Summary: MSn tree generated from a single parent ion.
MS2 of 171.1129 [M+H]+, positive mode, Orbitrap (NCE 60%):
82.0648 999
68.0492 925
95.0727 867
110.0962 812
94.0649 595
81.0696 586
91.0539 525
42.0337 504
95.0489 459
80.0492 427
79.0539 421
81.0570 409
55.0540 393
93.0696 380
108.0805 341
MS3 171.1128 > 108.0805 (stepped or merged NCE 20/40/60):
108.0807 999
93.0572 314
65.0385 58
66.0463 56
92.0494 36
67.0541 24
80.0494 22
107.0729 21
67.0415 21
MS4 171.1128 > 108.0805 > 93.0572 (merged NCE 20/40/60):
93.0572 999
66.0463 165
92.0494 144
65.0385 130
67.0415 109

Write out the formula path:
C8H15N2O2+ -(CH5NO2)-> C7H10N+ -(CH3)-> C6H7N+
Which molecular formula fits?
C8H14N2O2
Propose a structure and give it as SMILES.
NC1(C(=O)O)CN2CCC1CC2
